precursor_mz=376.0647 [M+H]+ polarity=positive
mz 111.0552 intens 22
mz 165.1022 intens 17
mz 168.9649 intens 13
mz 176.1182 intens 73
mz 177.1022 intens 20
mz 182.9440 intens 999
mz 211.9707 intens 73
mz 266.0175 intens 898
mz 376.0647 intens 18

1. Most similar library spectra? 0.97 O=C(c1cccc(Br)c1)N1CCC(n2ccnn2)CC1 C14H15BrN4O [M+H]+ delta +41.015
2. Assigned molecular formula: C17H18BrN3O2
3. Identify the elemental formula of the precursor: C17H19BrN3O2+
4. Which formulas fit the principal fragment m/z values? 266.0175 C12H13BrNO+, 211.9707 C8H7BrNO+, 182.9440 C7H4BrO+, 176.1182 C10H14N3+
5. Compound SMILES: Cc1ccc(OCC2CCN(C(=O)c3cccc(Br)c3)C2)nn1
6. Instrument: Orbitrap ID-X
7. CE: NCE 30
